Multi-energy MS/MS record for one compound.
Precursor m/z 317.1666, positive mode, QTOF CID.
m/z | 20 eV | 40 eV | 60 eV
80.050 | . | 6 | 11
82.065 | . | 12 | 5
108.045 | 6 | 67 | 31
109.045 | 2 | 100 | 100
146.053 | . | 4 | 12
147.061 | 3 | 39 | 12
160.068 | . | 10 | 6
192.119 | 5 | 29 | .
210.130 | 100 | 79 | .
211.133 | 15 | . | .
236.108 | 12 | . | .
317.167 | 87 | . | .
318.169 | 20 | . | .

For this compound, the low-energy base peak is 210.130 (C12H17FNO+) and the high-energy base peak is 109.045 (C7H6F+).
{"adduct": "[M+H]+", "formula": "C18H21FN2O2", "smiles": "Cc1cc[nH]c1C(=O)N1CCC(CO)(Cc2ccc(F)cc2)C1"}
